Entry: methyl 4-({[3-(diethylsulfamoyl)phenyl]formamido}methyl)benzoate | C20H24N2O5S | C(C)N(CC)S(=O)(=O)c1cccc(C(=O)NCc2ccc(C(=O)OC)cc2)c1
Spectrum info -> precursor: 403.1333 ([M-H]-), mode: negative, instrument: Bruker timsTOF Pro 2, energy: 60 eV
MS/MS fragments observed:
63.9626/70%|64.9708/100%|92.0250/8%|120.0216/9%|131.0378/19%|135.0450/59%|136.0440/79%|207.0689/4%
Ion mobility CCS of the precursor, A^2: 204.0
